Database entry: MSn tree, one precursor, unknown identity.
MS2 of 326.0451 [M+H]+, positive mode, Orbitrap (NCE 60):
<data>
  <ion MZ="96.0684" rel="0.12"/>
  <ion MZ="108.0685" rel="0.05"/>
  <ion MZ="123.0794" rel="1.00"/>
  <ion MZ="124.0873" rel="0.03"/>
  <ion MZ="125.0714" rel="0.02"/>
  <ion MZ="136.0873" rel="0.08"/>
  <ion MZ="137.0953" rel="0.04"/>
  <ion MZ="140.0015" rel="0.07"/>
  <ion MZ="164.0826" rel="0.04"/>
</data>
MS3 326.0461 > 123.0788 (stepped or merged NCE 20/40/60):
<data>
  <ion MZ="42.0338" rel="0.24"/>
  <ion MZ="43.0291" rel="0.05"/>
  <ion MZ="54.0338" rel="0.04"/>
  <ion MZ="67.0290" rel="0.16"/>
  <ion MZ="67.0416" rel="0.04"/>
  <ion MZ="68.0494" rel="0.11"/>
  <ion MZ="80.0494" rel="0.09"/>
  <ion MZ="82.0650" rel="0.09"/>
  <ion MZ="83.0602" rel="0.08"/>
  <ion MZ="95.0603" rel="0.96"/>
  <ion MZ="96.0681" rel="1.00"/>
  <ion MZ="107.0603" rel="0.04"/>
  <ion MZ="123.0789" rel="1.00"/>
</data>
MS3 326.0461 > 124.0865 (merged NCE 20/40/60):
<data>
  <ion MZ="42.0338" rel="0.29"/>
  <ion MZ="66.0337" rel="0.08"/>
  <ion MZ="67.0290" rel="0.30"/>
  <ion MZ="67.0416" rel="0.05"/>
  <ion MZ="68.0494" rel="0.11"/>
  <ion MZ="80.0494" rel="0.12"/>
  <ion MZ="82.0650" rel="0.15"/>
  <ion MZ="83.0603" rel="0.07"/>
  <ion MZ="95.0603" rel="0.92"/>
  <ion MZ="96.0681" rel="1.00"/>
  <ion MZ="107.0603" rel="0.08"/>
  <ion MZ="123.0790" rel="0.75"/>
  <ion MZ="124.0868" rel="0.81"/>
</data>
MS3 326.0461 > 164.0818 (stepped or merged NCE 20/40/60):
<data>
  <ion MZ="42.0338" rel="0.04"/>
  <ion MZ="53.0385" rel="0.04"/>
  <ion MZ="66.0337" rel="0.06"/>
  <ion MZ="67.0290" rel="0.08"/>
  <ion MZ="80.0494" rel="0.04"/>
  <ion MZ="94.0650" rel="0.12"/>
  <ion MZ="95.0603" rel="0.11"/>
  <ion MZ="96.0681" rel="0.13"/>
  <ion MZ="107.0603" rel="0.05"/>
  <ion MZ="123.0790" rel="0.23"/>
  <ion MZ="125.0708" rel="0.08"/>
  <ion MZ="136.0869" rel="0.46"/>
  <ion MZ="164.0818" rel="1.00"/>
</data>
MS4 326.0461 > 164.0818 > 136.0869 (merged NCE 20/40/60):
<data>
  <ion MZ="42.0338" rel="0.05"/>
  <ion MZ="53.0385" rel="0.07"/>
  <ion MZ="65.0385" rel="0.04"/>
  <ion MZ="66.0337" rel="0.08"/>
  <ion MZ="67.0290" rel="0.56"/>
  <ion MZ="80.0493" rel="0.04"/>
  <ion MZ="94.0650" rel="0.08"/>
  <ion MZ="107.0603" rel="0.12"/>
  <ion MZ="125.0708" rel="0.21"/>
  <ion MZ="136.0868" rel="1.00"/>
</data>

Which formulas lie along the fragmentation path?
C14H14Cl2N3O2+ -(C8H5Cl2O2)-> C6H9N3+
C14H14Cl2N3O2+ -(C8H4Cl2O2)-> C6H10N3+
C14H14Cl2N3O2+ -(C6H4Cl2O)-> C8H10N3O+ -(CO)-> C7H10N3+
{"formula": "C14H13Cl2N3O2", "smiles": "Cc1cc(C)nc(NC(=O)COc2ccc(Cl)cc2Cl)n1"}
